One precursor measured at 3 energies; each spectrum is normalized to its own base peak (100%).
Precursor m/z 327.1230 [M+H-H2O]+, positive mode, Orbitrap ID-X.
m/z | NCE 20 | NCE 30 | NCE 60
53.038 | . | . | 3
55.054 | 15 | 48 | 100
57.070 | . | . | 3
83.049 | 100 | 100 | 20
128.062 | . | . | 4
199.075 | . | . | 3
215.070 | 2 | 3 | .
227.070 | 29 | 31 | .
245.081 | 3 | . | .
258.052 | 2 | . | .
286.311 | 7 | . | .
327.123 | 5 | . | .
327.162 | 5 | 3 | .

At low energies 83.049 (C5H7O+) dominates the spectrum; 55.054 (C4H7+) does so at high energies.
1. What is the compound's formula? C19H20O6
2. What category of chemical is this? Coumarins and derivatives / Pyranocoumarins
3. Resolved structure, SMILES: CC=C(C)C(=O)OC1c2c(ccc3ccc(=O)oc23)OC(C)(C)C1O
4. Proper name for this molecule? Qianhucoumarin A
